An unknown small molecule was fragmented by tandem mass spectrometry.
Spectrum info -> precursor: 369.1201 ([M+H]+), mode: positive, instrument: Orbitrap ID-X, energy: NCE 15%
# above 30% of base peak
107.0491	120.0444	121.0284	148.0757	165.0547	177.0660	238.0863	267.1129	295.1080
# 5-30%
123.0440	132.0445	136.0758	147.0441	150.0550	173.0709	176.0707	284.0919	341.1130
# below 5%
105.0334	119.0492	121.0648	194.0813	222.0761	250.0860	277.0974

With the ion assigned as [M+H]+, the free molecule has mass 369.1201 - 1.0073 = 368.1128.
Formula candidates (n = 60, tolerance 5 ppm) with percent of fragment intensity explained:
C17H22FN2O2PS +1.2 ppm, 88%
C18H16N4O5 +2.0 ppm, 100%
C16H18F2N4O2S +2.6 ppm, 99%
Best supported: C18H16N4O5, mass error +2.0 ppm, RDBE 13.
Product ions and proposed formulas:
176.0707 C10H10NO2+, loss of C8H7N3O3
165.0547 C9H9O3+, loss of C9H8N4O2
150.0550 C8H8NO2+, loss of C10H9N3O3
148.0757 C9H10NO+, loss of C9H7N3O4
136.0758 C8H10NO+, loss of C10H7N3O4; tyrosine immonium
132.0445 C8H6NO+, loss of C10H11N3O4
107.0491 C7H7O+, loss of C11H10N4O4; hydroxybenzyl
Matched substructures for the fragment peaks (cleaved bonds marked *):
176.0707 *CC(=O)NC(*)Cc1ccc(O)cc1
165.0547 *C(Cc1ccc(O)cc1)C(=O)O
136.0758 *NC(*)Cc1ccc(O)cc1
132.0445 *NC(*)Cc1ccc(O)cc1
Verdict: O=C(Cn1nnc2ccccc2c1=O)NC(Cc1ccc(O)cc1)C(=O)O (formula C18H16N4O5).
